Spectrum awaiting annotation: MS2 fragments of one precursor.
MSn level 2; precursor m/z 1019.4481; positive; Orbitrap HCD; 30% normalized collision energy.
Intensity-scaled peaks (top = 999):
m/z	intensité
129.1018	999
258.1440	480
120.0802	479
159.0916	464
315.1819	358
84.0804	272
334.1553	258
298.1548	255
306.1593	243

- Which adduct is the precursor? [M+H]+
- What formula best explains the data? C49H66N10O10S2
- What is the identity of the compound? Octreotide
- SMILES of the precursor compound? CC(O)C(CO)NC(=O)C1CSSCC(NC(=O)C(N)Cc2ccccc2)C(=O)NC(Cc2ccccc2)C(=O)NC(Cc2c[nH]c3ccccc23)C(=O)NC(CCCCN)C(=O)NC(C(C)O)C(=O)N1
